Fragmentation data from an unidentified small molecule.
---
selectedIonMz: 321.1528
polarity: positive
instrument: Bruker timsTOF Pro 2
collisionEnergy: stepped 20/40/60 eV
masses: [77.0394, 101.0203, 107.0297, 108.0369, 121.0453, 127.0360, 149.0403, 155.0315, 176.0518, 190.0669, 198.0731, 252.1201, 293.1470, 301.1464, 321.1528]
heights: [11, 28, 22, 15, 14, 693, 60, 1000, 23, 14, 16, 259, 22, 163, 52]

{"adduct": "[M+H]+", "formula": "C16H18F2N4O", "smiles": "O=C(c1cccc(C(F)F)c1)N1CCCC(Cn2ccnn2)C1"}
